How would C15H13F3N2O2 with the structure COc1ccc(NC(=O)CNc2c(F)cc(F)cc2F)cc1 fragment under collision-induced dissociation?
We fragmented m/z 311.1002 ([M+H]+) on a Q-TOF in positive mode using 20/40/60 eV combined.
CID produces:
#1 (125.0155 7)
#2 (137.0748 12)
#3 (160.0373 95) C7H5F3N+
#4 (160.0492 100)
#5 (255.0680 5) C15H10FNO2+
